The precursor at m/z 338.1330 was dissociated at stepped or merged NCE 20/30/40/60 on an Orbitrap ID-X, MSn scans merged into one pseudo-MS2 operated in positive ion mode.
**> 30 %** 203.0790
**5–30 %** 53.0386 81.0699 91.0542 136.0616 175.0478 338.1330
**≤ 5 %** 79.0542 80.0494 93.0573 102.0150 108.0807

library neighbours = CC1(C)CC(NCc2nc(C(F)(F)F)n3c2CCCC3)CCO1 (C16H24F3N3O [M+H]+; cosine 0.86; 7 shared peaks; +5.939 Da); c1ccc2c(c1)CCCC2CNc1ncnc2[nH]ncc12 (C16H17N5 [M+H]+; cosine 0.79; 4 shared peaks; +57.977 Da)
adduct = [M+H]+
neutral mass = 337.1263
formula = C14H14F3N7
groups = imidazole, pyrimidine, trifluoromethyl
smiles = N(Cc1nc(C(F)(F)F)n2c1CCCC2)c1ncnc2nc[nH]c12
name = N-{[3-(trifluoromethyl)-5H,6H,7H,8H-imidazo[1,5-a]pyridin-1-yl]methyl}-7H-purin-6-amine
